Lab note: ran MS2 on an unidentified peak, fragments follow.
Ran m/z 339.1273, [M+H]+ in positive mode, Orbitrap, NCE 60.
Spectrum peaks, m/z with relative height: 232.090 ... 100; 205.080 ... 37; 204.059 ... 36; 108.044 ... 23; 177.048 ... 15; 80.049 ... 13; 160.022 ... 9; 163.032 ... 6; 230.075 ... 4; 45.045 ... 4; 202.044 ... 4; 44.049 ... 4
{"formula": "C18H18N4OS", "smiles": "c1cnc2c(c1)CN(c1ncnc3sc4c(c13)CCCC4)CCO2"}
